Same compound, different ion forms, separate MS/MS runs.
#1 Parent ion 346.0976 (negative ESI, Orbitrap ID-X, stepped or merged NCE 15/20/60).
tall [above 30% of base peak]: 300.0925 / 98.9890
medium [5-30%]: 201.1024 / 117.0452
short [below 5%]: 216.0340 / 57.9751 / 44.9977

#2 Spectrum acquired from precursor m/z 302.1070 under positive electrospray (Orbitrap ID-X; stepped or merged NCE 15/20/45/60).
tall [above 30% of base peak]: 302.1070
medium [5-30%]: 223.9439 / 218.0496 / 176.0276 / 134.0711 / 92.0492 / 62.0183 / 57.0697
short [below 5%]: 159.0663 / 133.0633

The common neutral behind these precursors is 301.0994 from 346.0976 as [M+HCOO]-; 301.0997 from 302.1070 as [M+H]+.
Q: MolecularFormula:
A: C14H15N5OS
Q: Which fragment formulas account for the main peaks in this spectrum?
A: from the [M+H]+ precursor, 218.0496 C9H8N5S+; 92.0492 C6H6N+; 57.0697 C4H9+
Q: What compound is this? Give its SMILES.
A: c1(-c2cccc(NC(=O)CC(C)C)c2)nn2cnnc2s1
